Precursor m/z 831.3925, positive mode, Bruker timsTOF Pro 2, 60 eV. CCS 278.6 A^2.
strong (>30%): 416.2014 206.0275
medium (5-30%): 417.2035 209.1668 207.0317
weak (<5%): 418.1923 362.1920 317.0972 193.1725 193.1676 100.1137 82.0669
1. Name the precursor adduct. [2M+H]+
2. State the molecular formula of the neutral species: C22H29N3O3S
3. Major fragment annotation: 206.0275 C10H8NO2S+, 82.0669 C5H8N+
4. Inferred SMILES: O=C1CCSc2ccc(C(=O)N3CCC(C(=O)N4CCCCCC4)CC3)cc2N1
